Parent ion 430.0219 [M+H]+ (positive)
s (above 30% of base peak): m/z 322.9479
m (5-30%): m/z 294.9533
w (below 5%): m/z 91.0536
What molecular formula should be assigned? C19H16BrN3O2S. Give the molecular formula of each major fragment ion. 322.9479 C12H8BrN2O2S+, 294.9533 C11H8BrN2OS+. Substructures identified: amide; thioether; benzene ring; aryl bromide. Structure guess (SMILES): O=C(CSc1nccn(-c2ccc(Br)cc2)c1=O)NCc1ccccc1. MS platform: Orbitrap ID-X. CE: NCE 20.
